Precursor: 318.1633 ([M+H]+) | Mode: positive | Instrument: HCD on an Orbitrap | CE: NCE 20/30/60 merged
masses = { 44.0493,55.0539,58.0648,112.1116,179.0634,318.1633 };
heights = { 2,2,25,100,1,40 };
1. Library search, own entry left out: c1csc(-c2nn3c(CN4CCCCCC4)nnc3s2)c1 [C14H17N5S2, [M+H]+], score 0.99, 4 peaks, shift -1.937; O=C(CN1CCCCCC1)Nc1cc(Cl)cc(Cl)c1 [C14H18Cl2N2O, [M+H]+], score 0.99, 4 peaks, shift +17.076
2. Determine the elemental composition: C17H23N3OS
3. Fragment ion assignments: 112.1116 C7H14N+; 58.0648 C3H8N+
4. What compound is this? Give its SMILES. Cc1cc(C)c2nc(NC(=O)CN3CCCCCC3)sc2c1
